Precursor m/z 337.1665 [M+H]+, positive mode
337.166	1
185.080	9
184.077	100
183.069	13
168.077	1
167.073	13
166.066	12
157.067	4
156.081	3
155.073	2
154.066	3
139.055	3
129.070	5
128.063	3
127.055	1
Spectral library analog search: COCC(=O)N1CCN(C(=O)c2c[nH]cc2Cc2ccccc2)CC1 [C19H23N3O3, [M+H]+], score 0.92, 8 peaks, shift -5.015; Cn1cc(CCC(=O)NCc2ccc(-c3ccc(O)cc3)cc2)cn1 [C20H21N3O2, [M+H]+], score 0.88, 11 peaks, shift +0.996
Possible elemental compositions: C19H20N4O2 (+1.8 ppm), C16H24ClF3N2 (+3.6 ppm), C18H24O6 (+5.8 ppm); 44 CHNOPSFCl formulas within 10 ppm
Deduce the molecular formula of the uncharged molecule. C19H20N4O2
Structural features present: amide; benzene ring; pyrrolidine
Molecular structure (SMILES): Cc1noc(C2CCN(C(=O)c3c[nH]cc3Cc3ccccc3)C2)n1
MS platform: Bruker timsTOF Pro 2
Which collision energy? 20/40/60 eV combined
CCS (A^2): 180.8
